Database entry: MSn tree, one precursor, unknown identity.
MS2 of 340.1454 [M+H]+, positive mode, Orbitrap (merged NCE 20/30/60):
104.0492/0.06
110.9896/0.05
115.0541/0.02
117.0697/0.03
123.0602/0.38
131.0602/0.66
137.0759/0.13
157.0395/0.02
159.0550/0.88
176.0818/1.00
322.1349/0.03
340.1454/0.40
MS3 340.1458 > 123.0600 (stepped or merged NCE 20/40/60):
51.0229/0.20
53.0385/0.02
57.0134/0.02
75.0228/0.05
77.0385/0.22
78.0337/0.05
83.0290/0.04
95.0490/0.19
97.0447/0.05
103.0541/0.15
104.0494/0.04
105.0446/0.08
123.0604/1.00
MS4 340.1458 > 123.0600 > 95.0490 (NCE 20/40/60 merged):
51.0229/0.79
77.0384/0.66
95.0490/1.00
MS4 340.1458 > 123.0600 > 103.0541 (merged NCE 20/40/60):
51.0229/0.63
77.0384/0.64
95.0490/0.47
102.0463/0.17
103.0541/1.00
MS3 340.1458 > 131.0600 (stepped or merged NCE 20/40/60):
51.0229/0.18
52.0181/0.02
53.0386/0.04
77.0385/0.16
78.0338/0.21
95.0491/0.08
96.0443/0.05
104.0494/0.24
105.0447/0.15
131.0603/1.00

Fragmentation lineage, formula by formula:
C19H19FN3O2+ -(C11H11N3O2)-> C8H8F+ -(FH)-> C8H7+
C19H19FN3O2+ -(C11H12FNO2)-> C8H7N2+
Question: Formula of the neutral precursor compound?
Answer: C19H18FN3O2
Question: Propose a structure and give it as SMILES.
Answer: Cc1cc(CCC(=O)NCc2nccnc2-c2ccoc2)ccc1F
